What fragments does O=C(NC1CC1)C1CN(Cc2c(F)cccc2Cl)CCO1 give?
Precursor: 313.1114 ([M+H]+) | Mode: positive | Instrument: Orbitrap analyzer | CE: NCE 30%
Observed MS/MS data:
58.0650 2
86.0598 8
143.0057 79
200.0635 3
228.0585 100
313.1111 44
